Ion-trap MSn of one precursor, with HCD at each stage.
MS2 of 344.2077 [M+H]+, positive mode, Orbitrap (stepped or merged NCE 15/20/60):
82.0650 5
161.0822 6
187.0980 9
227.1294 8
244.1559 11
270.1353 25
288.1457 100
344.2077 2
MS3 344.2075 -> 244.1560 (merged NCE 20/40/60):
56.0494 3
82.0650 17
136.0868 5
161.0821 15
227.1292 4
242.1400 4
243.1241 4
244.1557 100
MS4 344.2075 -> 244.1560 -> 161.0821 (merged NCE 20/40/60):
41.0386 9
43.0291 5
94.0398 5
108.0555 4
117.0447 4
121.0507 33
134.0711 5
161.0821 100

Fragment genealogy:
C18H26N5O2+ -(C5H8O2)-> C13H18N5+ -(C5H9N)-> C8H9N4+
formula: C18H25N5O2
smiles: CC(C)(C)OC(=O)N1CCC(c2nnc3ccc(C4CC4)nn23)CC1
